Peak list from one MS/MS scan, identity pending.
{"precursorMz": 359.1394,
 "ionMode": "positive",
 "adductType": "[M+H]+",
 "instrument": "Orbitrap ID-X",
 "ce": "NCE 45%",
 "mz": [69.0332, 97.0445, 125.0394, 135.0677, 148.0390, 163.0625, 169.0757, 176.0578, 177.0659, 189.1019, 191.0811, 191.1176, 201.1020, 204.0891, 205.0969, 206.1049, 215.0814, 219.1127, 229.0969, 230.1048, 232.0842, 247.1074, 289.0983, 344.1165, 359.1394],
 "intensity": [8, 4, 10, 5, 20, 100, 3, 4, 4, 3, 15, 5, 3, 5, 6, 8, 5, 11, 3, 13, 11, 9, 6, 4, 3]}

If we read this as [M+H]+, the neutral should be 359.1394 - 1.0073 = 358.1321 Da.
The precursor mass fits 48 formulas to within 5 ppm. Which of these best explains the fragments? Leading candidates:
C14H20ClFN6O2 +0.3 ppm, 96%
C13H20FN6O3P +0.8 ppm, 98%
C19H19FN2O4 -2.1 ppm, 100%
C12H16F2N8O3 +2.2 ppm, 98%
Fragment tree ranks C19H19FN2O4 first (-2.1 ppm, RDBE 11).
Here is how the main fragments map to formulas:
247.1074 C13H15N2O3+, loss of C6H5FO
232.0842 C12H12N2O3+, loss of C7H8FO
230.1048 C13H14N2O2+, loss of C6H6FO2
219.1127 C12H15N2O2+, loss of C7H5FO2
206.1049 C11H14N2O2+, loss of C8H6FO2
191.0811 C10H11N2O2+, loss of C9H9FO2
163.0625 C9H9NO2+, loss of C10H11FNO2
148.0390 C8H6NO2+, loss of C11H14FNO2
125.0394 C7H6FO+, loss of C12H14N2O3
Bond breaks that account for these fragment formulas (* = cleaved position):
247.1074 *CC(=O)Nc1ccc(OC)c(N2CCCC2=O)c1
232.0842 *C(=O)Nc1ccc(OC)c(N2CCCC2=O)c1
206.1049 *Nc1ccc(OC)c(N2CCCC2=O)c1
191.0811 *Nc1ccc(O*)c(N2CCCC2=O)c1
Everything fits COc1ccc(NC(=O)COc2ccccc2F)cc1N1CCCC1=O, a C19H19FN2O4 molecule.
